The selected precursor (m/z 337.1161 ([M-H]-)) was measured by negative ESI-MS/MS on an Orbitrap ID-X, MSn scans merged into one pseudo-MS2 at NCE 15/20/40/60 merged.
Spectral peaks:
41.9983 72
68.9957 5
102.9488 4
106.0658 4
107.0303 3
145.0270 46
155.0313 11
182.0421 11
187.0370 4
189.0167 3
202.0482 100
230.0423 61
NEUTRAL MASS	338.1242
FORMULA	C17H17F3N2O2
FRAGMENTS	202.0482 C9H7F3NO-; 145.0270 C7H4F3-; 41.9983 CNO-
SMILES	Cc1ccc(NC(=O)NCC(O)c2ccc(C(F)(F)F)cc2)cc1
